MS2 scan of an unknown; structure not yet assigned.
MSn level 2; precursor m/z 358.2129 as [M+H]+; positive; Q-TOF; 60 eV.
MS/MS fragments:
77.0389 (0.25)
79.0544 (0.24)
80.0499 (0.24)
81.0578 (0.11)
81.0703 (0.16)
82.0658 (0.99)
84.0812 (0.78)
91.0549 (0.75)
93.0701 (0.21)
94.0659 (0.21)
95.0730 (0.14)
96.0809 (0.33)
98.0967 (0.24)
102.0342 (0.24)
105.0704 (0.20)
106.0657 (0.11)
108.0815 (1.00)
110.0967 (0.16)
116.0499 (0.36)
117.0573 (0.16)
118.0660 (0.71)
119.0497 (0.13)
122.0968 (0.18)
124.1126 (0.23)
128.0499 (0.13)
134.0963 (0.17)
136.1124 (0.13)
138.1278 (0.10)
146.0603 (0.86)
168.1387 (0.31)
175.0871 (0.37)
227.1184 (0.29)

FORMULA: C20H27N3O3
SMILES: N#Cc1cccc(OCCN2CCC(CC3OCCC3C(N)=O)CC2)c1
